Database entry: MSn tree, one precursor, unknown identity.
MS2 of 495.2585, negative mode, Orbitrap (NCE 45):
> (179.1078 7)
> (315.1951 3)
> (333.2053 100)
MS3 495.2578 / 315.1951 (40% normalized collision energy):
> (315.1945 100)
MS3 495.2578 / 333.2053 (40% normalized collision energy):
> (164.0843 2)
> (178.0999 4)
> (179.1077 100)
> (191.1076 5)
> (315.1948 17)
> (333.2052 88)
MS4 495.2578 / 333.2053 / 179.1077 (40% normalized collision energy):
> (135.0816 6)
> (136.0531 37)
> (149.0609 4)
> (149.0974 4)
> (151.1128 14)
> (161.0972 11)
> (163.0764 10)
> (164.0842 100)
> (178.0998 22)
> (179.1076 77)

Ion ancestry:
C26H39O9-, minus C6H12O6 gives C20H27O3-
C26H39O9-, minus C6H10O5 gives C20H29O4-, minus C9H14O2 gives C11H15O2-
- What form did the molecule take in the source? [M-H]-
- Molecular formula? C26H40O9
- Compound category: Lipids and lipid-like molecules > Prenol lipids > Terpene glycosides
- Structure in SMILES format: CC(C)c1cc2c(c(O)c1OC1OC(CO)C(O)C(O)C1O)CC1(O)CCC(O)C(C)(C)C1CC2
